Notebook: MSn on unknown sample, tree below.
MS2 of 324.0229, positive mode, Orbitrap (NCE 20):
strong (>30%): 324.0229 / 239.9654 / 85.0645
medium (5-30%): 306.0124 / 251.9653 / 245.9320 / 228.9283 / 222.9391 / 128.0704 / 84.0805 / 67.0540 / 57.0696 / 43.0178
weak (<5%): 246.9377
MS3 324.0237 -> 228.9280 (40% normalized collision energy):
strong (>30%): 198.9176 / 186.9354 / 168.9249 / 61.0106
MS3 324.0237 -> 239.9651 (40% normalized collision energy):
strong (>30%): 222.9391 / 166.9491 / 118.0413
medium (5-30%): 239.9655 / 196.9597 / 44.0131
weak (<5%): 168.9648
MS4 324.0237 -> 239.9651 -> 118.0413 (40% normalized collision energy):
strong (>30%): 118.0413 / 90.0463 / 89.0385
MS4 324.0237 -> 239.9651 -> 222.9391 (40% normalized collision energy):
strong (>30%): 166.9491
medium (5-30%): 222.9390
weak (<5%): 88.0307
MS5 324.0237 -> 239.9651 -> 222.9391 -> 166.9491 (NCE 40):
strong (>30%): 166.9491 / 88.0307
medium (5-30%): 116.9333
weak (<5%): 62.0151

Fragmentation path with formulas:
C14H15BrNO3+ -(C5H8O)-> C9H7BrNO2+ -(CHBrNO)-> C8H6O+
C14H15BrNO3+ -(C5H8O)-> C9H7BrNO2+ -(H3N)-> C9H4BrO2+ -(C2O2)-> C7H4Br+
ADDUCT	[M+H]+
FORMULA	C14H14BrNO3
SMILES	O=C(NCC1CCCO1)c1cc2cc(Br)ccc2o1
